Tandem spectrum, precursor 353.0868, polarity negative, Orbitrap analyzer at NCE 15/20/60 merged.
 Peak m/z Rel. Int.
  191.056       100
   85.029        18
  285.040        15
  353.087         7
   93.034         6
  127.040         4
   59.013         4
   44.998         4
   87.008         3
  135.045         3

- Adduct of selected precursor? [M-H]-
- What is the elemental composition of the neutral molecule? C16H18O9
- Precursor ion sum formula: C16H17O9-
- What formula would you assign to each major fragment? 285.040 C15H9O6-, 191.056 C7H11O6-, 127.040 C6H7O3-, 93.034 C6H5O-, 85.029 C4H5O2-
- Which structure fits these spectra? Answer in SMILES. O=C(C=Cc1ccc(O)c(O)c1)OC1(C(=O)O)CC(O)C(O)C(O)C1
- Known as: 1-Caffeoylquinic acid
- Biological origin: Morus alba, Cynara cardunculus, Xanthium strumarium
